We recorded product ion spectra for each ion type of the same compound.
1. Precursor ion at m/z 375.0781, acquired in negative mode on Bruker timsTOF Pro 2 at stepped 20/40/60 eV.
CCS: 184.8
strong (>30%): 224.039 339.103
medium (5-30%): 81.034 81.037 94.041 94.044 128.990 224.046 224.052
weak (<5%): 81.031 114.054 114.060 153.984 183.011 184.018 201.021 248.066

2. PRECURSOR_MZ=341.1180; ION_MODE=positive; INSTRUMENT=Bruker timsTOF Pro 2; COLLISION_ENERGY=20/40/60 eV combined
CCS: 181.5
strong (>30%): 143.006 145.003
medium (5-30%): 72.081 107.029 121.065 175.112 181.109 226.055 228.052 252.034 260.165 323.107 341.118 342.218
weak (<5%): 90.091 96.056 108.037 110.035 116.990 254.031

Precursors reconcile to 340.1087 from 375.0781 as [M+Cl]-; 340.1107 from 341.1180 as [M+H]+.
- Proposed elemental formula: C15H18ClFN4O2
- Assign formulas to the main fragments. from the [M+H]+ precursor, 252.034 C11H8ClFN3O+, 226.055 C10H10ClFN3+, 143.006 C7H5ClF+, 107.029 C7H4F+, 72.081 C4H10N+
- Structure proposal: CC(C)(O)CNC(=O)Nc1ccnn1Cc1ccc(Cl)c(F)c1
